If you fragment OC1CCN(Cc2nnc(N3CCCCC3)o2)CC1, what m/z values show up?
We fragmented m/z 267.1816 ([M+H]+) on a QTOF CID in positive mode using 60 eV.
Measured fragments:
[70.0654 ... 21 C4H8N+, 71.0497 ... 40 C4H7O+, 84.0808 ... 77 C5H10N+, 94.0654 ... 20 C6H8N+, 96.0810 ... 93 C6H10N+, 112.0763 ... 429 C6H10NO+, 114.0920 ... 999 C6H12NO+]
CCS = 169.9
